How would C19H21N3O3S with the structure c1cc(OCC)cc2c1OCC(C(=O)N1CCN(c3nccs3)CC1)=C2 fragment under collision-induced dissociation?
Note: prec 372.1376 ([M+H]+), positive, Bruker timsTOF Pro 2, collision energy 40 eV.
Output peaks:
Ion m/z:
131.0497,147.0446,159.0809,175.0758,203.0707
Relative intensity:
7,72,5,100,77
